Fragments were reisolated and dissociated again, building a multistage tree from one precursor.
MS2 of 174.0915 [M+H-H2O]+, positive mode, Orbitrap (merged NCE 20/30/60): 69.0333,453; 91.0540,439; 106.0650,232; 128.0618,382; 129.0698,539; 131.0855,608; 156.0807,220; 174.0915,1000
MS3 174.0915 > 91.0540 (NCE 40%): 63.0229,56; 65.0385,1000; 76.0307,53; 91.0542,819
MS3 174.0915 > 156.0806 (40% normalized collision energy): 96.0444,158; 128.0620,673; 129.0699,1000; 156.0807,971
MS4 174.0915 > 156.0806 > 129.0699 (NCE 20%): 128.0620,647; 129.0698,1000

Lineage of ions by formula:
C11H12NO+ -(C4H5NO)-> C7H7+
C11H12NO+ -(H2O)-> C11H10N+ -(CHN)-> C10H9+
Question: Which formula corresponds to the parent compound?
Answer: C11H13NO2
Question: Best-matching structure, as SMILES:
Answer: O=C(O)C1CCNC1c1ccccc1
